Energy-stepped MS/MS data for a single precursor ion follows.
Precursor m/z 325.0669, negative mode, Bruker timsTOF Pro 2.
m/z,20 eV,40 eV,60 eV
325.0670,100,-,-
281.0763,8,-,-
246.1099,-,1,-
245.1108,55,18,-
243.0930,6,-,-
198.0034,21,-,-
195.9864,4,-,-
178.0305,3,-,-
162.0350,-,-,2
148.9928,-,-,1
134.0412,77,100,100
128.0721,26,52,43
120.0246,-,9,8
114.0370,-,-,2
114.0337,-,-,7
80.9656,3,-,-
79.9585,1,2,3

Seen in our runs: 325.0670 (C14H14FN2O4S-) tops the low-energy scan, 134.0412 (C8H5FN-) tops the high-energy scan.
Q: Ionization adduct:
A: [M-H]-
Q: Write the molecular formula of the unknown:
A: C14H15FN2O4S
Q: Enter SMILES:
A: N#Cc1cc(F)ccc1CS(=O)(=O)N1CCCCC1C(=O)O
